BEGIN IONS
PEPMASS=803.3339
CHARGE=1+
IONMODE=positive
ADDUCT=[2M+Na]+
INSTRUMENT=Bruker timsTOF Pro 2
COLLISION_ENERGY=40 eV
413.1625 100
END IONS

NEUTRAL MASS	390.1726
FORMULA	C19H26N4O3S
